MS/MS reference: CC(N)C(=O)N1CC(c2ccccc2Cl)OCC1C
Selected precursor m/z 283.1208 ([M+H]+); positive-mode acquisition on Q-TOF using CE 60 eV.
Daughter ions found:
# major [> 30 %]
91.0544, 118.0653, 119.0730
# moderate [5–30 %]
102.0458, 103.0546, 104.0496, 117.0578, 125.0152, 137.0156, 154.0424
# minor [≤ 5 %]
101.0389, 130.0653
Ion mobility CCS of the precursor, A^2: 159.4
